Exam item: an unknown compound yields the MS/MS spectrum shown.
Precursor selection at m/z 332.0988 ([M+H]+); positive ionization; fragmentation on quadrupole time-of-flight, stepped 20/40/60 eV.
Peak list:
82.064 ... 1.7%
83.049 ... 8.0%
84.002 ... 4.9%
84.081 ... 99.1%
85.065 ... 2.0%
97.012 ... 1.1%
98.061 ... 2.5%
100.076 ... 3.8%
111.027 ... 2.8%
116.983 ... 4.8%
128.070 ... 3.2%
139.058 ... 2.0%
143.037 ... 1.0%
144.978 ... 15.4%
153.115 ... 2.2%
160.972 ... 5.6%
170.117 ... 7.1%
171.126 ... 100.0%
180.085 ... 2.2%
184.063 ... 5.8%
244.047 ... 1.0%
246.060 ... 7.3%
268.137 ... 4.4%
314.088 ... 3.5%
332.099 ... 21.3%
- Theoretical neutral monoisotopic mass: 331.0912
- Elemental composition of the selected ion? C14H22NO4S2+
- What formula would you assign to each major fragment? 171.126 C9H17NO2+, 144.978 C5H5OS2+, 84.081 C5H10N+
- Peak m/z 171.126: C9H17NO2+
- Determine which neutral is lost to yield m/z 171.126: C5H5O2S2
- Elemental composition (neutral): C14H21NO4S2
- How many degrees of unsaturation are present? 5
- Annotated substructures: sulfonamide; morpholine; thiophene
- Identify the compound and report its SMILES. Cc1ccsc1S(=O)(=O)N1CC(C)(C)OC2(CCOC2)C1
